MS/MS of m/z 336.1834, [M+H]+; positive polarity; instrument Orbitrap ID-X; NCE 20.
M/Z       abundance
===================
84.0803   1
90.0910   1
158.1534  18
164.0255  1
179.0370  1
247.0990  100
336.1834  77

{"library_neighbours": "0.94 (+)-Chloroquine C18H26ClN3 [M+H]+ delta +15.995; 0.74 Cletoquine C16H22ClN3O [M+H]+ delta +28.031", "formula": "C18H26ClN3O", "precursor_ion": "C18H27ClN3O+", "rdbe": "7", "smiles": "CCN(CCO)CCCC(C)Nc1ccnc2cc(Cl)ccc12", "name": "Hydroxychloroquine"}
